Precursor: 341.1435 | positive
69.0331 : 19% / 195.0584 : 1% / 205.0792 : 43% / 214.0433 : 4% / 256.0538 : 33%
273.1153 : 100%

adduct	[M+H]+
candidate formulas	C19H26Cl2O (+0.4 ppm), C18H20N4OS (+1.3 ppm), C13H24O10 (-2.1 ppm), C15H27ClFO3P (-2.4 ppm), C23H17FN2 (-4.0 ppm); 28 CHNOPSFCl formulas within 5 ppm
formula	C18H20N4OS
precursor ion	C18H21N4OS+
fragments	205.0792 C11H13N2S+; 69.0331 C4H5O+
groups	amide; benzene ring; pyrazole; thiazole
smiles	Cc1cc(C)c2nc(N(CCn3cccn3)C(=O)C3CC3)sc2c1
instrument	Orbitrap ID-X
collision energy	30% (normalized)
